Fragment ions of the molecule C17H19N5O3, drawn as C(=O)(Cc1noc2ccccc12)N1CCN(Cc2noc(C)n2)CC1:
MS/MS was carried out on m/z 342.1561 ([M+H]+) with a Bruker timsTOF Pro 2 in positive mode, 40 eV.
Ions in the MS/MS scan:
[
70.0652  16 <C4H8N+>
77.0388  4 <C6H5+>
82.0652  10 <C5H8N+>
83.0605  6 <C4H7N2+>
84.0685  9 <C4H8N2+>
97.0759  11 <C5H9N2+>
98.0840  27 <C5H10N2+>
99.0919  100 <C5H11N2+>
104.0495  5 <C7H6N+>
125.0712  7 <C6H9N2O+>
132.0449  50 <C8H6NO+>
158.0604  4
159.0561  25 <C9H7N2O+>
160.0401  52 <C9H6NO2+>
199.0873  4 <C12H11N2O+>
201.1028  4 <C12H13N2O+>
203.0823  51 <C11H11N2O2+>
215.0823  4 <C12H11N2O2+>
229.0978  62 <C13H13N2O2+>
258.1242  62 <C14H16N3O2+>
]
